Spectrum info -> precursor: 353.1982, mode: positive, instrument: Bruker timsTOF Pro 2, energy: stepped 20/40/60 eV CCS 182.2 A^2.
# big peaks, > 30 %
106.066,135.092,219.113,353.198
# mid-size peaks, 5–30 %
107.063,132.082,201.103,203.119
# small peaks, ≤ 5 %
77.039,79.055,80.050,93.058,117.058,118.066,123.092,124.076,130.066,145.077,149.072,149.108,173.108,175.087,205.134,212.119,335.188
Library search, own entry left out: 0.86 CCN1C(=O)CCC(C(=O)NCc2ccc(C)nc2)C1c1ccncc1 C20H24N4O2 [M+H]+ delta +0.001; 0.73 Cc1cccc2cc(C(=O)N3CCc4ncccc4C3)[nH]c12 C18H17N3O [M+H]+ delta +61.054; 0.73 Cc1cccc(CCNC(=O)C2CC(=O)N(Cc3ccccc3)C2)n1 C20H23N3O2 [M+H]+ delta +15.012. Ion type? [M+H]+. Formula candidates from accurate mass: C20H24N4O2 (+2.8 ppm), C17H25F5N2 (-8.1 ppm), C10H28N10S2 (-8.7 ppm); 39 CHNOPSFCl formulas within 10 ppm. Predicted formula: C20H24N4O2. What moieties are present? amide, lactam, pyridine. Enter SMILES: CCN1C(=O)CCC(C(=O)NCc2ncccc2C)C1c1ccncc1.
